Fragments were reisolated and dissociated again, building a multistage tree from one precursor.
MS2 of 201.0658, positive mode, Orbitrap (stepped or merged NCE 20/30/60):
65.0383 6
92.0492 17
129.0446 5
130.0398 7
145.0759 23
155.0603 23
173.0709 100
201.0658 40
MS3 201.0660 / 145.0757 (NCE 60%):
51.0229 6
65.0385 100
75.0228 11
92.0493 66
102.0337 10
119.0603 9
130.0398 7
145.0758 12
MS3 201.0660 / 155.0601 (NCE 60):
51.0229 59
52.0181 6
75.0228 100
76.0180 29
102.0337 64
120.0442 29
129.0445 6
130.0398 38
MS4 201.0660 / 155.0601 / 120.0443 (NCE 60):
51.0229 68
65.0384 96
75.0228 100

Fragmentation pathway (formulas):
C11H9N2O2+, minus C2O2 gives C9H9N2+
C11H9N2O2+, minus CH2O2 gives C10H7N2+
adduct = [M+H-H2O]+
formula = C11H10N2O3
smiles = O=C(O)CCc1nc2ccccc2[nH]c1=O
